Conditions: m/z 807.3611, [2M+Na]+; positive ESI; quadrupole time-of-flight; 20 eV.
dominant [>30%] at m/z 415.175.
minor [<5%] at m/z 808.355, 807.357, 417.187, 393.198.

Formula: C22H24N4O3
Precursor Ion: C44H48N8NaO6+
Fragments: 415.175 C22H24N4NaO3+
